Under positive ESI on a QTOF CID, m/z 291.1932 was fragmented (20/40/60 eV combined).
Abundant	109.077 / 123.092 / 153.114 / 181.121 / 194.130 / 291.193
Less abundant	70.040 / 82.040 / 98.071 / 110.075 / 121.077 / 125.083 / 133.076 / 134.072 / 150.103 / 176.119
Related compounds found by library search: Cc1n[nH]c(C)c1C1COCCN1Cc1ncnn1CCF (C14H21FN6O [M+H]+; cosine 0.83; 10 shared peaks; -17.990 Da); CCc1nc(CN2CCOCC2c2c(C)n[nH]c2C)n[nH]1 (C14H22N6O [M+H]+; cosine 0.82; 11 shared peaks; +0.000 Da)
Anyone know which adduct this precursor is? [M+H]+
exact_mass_neutral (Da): 290.1855
Which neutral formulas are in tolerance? C14H22N6O (+1.4 ppm), C19H24F2 (+4.5 ppm), C13H26N2O5 (+6.0 ppm), C16H28F2S (-7.1 ppm); 12 CHNOPSFCl formulas within 10 ppm
Composition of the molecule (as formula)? C14H22N6O
Structure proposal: n1cnn(CC)c1CN1CCOCC1c1c(C)n[nH]c1C
